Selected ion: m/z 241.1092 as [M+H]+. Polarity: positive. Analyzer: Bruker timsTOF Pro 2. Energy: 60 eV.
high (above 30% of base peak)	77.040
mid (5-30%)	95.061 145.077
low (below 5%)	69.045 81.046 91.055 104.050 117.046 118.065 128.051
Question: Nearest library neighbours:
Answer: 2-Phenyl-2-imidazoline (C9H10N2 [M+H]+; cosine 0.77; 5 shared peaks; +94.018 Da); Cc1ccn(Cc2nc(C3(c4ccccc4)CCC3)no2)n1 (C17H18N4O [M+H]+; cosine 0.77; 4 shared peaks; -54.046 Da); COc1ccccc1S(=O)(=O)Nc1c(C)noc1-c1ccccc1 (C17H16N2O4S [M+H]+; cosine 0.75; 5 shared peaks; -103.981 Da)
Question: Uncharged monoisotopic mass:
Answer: 240.1011
Question: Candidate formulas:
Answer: C13H12N4O (+3.4 ppm), C13H20S2 (+5.3 ppm), C8H18FN2O3P (-8.3 ppm), C12H16O5 (+9.0 ppm), C10H18F2O2S (+9.9 ppm); 15 CHNOPSFCl formulas within 10 ppm
Question: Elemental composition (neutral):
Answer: C13H12N4O
Question: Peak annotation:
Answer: 145.077 C9H9N2+, 95.061 C5H7N2+, 77.040 C6H5+, 69.045 C3H5N2+
Question: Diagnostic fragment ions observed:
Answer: 77.040 = phenyl
Question: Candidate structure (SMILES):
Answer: c1(C(C)n2ccnc2)nc(-c2ccccc2)no1
Question: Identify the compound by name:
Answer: 5-[1-(1H-imidazol-1-yl)ethyl]-3-phenyl-1,2,4-oxadiazole
